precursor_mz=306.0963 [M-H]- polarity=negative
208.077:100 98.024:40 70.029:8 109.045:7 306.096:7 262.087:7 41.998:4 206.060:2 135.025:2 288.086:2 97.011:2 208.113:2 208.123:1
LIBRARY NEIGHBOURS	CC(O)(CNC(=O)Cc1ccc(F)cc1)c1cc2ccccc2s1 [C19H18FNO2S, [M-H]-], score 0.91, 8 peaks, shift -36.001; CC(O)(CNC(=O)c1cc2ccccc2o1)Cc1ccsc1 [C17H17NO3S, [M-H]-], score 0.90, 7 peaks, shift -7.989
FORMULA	C16H18FNO2S
PRECURSOR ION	C16H17FNO2S-
SMILES	CC(O)(CNC(=O)Cc1ccc(F)cc1)Cc1ccsc1
INSTRUMENT	Orbitrap ID-X
COLLISION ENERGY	stepped or merged NCE 20/30/60
